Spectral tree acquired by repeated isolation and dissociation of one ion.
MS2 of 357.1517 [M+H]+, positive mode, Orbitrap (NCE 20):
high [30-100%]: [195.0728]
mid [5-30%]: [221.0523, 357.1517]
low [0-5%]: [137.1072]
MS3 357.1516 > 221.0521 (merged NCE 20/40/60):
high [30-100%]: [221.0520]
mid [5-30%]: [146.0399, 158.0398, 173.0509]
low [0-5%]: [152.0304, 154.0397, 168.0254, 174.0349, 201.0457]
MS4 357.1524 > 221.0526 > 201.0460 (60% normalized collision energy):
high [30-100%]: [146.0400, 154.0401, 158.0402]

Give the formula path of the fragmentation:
C19H19F2N4O+ -(C8H12N2)-> C11H7F2N2O+ -(FH)-> C11H6FN2O+
Elemental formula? C19H18F2N4O
Best-matching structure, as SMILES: Cc1cc(NC(=O)Nc2ccc(N(C)C)cc2)c2cc(F)cc(F)c2n1
